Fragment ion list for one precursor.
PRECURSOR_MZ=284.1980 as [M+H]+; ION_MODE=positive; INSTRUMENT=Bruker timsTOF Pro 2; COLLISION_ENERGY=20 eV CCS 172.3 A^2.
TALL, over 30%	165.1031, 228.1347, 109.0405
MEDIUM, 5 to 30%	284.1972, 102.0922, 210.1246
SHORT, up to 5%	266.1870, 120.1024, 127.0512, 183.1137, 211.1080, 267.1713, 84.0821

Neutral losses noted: C4H8 (butene) to 228.1347
Molecular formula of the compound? C14H25N3O3
What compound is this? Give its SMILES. CCC(CO)(CO)NC(=O)c1cnn(C(C)(C)C)c1C
